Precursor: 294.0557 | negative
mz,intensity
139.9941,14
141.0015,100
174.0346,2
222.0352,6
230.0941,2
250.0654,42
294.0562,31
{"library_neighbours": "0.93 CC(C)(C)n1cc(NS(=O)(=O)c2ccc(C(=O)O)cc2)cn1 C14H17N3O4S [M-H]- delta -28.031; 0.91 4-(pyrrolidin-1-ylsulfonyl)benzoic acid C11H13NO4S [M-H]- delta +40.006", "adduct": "[M-H]-", "formula": "C12H13N3O4S", "smiles": "CCn1cc(NS(=O)(=O)c2ccc(C(=O)O)cc2)cn1", "name": "4-[(1-ethyl-1H-pyrazol-4-yl)sulfamoyl]benzoic acid", "instrument": "Bruker timsTOF Pro 2", "collision_energy": "20 eV", "ccs": "164.1"}
